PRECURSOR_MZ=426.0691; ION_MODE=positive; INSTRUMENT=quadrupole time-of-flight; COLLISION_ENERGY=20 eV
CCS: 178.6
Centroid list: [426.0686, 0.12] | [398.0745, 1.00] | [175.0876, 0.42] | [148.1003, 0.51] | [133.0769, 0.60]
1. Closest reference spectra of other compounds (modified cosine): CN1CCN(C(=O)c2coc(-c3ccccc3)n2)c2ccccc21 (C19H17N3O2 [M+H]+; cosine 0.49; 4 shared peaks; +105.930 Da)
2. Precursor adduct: [M+H]+
3. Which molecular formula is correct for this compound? C18H17ClFN3O4S
4. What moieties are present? amide, lactam, aniline nitrogen, sulfonamide, benzene ring, aryl fluoride, aryl chloride
5. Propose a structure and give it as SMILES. CC(=O)Nc1cc(F)c(S(=O)(=O)N2c3ccccc3NC(=O)C2(C)C)cc1Cl
